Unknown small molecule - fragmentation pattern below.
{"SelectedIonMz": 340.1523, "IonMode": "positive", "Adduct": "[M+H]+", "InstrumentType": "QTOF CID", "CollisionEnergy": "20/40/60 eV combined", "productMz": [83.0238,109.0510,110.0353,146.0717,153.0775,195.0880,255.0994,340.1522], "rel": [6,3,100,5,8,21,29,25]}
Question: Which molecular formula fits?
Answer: C16H17N7O2
Question: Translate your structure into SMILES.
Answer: Cn1cnc(C(=O)N2CCOCC2c2ncnn2-c2ccccc2)n1
Question: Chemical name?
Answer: 4-(1-methyl-1H-1,2,4-triazole-3-carbonyl)-3-(1-phenyl-1H-1,2,4-triazol-5-yl)morpholine
